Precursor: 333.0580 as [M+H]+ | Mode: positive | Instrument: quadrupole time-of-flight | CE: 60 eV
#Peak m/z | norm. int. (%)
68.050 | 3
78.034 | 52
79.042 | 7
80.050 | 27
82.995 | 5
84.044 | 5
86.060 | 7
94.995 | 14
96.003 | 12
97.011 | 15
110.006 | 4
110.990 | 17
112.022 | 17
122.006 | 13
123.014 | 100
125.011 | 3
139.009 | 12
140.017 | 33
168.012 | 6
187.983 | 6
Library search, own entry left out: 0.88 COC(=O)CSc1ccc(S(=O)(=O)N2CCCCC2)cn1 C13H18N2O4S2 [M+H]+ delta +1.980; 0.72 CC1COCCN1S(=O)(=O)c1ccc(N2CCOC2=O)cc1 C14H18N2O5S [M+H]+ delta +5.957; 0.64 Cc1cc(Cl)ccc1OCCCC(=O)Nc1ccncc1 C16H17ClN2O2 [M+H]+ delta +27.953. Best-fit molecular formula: C12H16N2O5S2. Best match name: methyl 2-{[5-(morpholine-4-sulfonyl)pyridin-2-yl]sulfanyl}acetate. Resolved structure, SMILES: C(=O)(CSc1ccc(S(=O)(=O)N2CCOCC2)cn1)OC.
